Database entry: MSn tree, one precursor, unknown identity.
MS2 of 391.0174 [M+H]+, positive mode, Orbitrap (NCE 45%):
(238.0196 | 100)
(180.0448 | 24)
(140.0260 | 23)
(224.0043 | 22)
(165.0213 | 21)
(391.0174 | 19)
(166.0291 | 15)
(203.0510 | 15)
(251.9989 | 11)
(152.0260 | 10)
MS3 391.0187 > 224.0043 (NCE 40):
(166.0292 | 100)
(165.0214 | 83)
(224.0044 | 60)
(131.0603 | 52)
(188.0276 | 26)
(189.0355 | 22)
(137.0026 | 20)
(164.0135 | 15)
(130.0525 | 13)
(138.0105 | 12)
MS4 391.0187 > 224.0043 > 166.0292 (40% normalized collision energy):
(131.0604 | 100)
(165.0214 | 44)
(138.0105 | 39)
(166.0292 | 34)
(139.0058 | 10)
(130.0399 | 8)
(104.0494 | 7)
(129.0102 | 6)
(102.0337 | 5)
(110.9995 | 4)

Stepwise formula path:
C17H13Cl2N4OS+ -(C8H6ClNO)-> C9H7ClN3S+ -(CNS)-> C8H7ClN2+
- Composition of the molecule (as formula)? C17H12Cl2N4OS
- Give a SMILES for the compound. O=C1CN2NC(=S)N(c3ccc(Cl)cc3)C2=CN1c1ccc(Cl)cc1
